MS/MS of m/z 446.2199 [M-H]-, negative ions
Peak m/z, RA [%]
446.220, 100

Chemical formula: C25H29N5O3. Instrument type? Orbitrap ID-X. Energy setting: 20% (normalized).
